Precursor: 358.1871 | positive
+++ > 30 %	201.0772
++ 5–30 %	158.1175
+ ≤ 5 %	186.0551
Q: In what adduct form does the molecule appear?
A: [M+H]+
Q: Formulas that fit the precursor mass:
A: C18H23N5O3 (-0.7 ppm), C10H25ClFN9O2 (-1.5 ppm), C12H29Cl2N7O (-3.5 ppm); 22 CHNOPSFCl formulas within 5 ppm
Q: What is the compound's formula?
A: C18H23N5O3
Q: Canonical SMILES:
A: Cc1cc(NC(=O)N2CCOC3(CCCOC3)C2)n(-c2ccccn2)n1
Q: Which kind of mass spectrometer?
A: Orbitrap ID-X
Q: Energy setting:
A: NCE 20%
